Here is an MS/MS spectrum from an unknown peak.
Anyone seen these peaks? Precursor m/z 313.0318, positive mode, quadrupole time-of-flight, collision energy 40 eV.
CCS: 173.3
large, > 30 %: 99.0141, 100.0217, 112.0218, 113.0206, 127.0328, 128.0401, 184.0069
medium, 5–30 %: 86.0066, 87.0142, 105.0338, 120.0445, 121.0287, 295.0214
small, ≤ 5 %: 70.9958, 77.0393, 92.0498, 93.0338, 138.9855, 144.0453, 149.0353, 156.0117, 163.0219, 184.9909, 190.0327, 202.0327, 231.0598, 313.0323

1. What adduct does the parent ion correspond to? [M+H]+
2. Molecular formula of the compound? C12H12N2O4S2
3. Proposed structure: Cc1ncc(CNS(=O)(=O)c2ccc(C(=O)O)cc2)s1
